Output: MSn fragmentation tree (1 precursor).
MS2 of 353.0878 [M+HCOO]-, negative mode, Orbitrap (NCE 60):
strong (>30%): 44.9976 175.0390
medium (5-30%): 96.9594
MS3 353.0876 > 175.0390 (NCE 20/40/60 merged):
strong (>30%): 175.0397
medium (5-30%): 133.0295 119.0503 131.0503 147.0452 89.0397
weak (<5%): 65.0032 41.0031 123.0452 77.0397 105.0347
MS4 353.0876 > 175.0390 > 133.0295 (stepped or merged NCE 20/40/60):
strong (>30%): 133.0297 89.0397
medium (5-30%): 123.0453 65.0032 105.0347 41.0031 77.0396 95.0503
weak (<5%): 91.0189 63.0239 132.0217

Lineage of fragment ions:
C16H17O9- -(C6H10O6)-> C10H7O3- -(C2H2O)-> C8H5O2-
- Which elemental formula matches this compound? C15H16O7
- Give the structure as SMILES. C1OC(Oc2ccc3c(C)cc(=O)oc3c2)C(O)C(O)C1O
